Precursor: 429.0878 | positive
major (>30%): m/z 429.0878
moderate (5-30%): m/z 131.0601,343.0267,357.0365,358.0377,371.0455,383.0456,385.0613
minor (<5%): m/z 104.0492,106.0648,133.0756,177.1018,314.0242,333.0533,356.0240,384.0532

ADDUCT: [M+H]+
NEUTRAL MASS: 428.0807
FORMULA: C21H18Cl2N4O2
SMILES: Cn1c(=O)c(-c2nc3ccc(N4CCOCC4)cc3[nH]2)c(Cl)c2cc(Cl)ccc21
NAME: 4,6-dichloro-1-methyl-3-[5-(4-morpholinyl)-1H-benzimidazol-2-yl]-2(1H)-quinolinone
INSTRUMENT: Orbitrap ID-X, MSn scans merged into one pseudo-MS2
COLLISION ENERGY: stepped or merged NCE 20/40/60
